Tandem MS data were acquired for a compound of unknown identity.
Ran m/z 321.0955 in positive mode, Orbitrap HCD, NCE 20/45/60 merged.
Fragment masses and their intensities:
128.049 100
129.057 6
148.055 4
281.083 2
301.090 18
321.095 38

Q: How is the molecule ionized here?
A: [M+H]+
Q: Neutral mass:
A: 320.0885
Q: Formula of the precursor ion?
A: C15H12F3N4O+
Q: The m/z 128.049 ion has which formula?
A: C9H6N+
Q: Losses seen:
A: FH (hydrogen fluoride) to 301.090
Q: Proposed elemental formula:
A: C15H11F3N4O
Q: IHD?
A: 11
Q: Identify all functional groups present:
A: amide, benzene ring, pyridine, pyrazole, trifluoromethyl
Q: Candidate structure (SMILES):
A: c1c(C(=O)Nc2cn(C)nc2C(F)(F)F)ccc2ncccc12
